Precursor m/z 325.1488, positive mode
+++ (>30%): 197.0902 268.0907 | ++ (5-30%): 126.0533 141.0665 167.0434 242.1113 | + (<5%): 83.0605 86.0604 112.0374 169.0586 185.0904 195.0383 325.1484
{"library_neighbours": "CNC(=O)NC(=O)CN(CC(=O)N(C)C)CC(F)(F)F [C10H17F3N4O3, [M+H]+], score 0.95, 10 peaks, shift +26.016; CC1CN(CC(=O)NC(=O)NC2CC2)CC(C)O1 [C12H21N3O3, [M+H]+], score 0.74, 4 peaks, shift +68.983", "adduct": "[M+H]+", "formula": "C12H19F3N4O3", "fragments": "268.0907 C9H13F3N3O3+; 242.1113 C8H15F3N3O2+; 197.0902 C7H12F3N2O+; 167.0434 C5H6F3N2O+; 126.0533 C4H7F3N+", "groups": "amide; imide; tertiary amine; urea; trifluoromethyl", "smiles": "CN(C)C(=O)CN(CC(=O)NC(=O)NC1CC1)CC(F)(F)F", "instrument": "Bruker timsTOF Pro 2", "collision_energy": "20/40/60 eV combined", "ccs": "165.6"}
